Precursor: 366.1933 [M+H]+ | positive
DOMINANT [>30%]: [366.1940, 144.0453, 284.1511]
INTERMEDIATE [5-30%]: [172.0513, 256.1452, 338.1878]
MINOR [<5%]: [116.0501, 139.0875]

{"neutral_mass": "365.1852", "formula": "C20H23N5O2", "fragments": "284.1511 C15H18N5O+, 172.0513 C9H6N3O+, 144.0453 C9H6NO+", "smiles": "O=C(c1ccc(-n2ccnn2)cc1)N1CC2CN(C(=O)C3CCC3)CC2C1", "instrument": "Bruker timsTOF Pro 2", "collision_energy": "20 eV", "ccs": "190.6"}
